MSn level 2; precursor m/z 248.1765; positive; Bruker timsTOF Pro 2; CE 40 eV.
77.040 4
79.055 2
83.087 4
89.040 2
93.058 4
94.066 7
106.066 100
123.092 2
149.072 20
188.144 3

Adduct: [M+H]+
Neutral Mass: 247.1685
Formula: C14H21N3O
Diagnostic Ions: 77.040 = phenyl
Groups: aniline nitrogen; urea; benzene ring
Smiles: NC(=O)NCc1ccc(NC2CCCCC2)cc1
